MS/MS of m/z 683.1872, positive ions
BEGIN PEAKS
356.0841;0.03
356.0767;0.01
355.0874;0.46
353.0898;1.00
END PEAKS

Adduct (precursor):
[2M+Na]+
Determine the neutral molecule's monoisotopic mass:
330.0996
Neutral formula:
C15H15ClN6O
Which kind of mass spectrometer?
Bruker timsTOF Pro 2
Which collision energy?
20/40/60 eV combined
Collision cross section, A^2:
247.6
